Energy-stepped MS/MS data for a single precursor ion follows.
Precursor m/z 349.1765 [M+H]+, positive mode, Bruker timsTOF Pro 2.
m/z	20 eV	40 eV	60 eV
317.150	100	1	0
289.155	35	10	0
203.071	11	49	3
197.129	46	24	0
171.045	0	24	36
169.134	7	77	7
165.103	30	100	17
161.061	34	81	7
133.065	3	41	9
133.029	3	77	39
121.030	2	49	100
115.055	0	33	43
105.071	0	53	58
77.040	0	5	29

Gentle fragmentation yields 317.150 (C17H21N2O4+) as the main ion, while stronger fragmentation makes 121.030 (C7H5O2+) the main ion.
FORMULA: C18H24N2O5
SMILES: C=CCOc1ccccc1C(=O)N1CCN(C(=O)C(OC)OC)CC1
NAME: 2,2-dimethoxy-1-{4-[2-(prop-2-en-1-yloxy)benzoyl]piperazin-1-yl}ethan-1-one
